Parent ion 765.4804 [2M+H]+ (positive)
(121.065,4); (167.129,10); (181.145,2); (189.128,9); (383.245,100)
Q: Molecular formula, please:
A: C22H30N4O2
Q: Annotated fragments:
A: 383.245 C22H31N4O2+, 189.128 C13H17O+, 167.129 C8H15N4+
Q: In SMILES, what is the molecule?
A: COc1ccccc1C1(C(=O)NCc2nnc3n2CCCCC3)CCCCC1
Q: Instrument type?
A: Bruker timsTOF Pro 2
Q: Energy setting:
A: stepped 20/40/60 eV
Q: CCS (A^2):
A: 273.4
